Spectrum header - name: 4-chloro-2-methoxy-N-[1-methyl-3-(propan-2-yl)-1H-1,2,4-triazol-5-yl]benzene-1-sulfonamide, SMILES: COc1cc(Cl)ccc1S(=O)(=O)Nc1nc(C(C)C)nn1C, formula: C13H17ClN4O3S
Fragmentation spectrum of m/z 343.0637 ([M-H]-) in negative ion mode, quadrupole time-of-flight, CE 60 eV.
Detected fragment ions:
66.0098 516
110.0722 368
124.0755 807
125.9883 350
137.0834 999
139.0991 414
141.9823 462
230.9643 484
